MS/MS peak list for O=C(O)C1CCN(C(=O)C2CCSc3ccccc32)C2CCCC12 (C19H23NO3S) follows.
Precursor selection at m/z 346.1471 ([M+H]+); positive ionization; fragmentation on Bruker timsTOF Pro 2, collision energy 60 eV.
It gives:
79.0551 28
105.0700 94
115.0544 303
116.0623 999
124.1133 23
134.0182 166
147.0281 26
149.0425 398
Collision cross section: 261.8
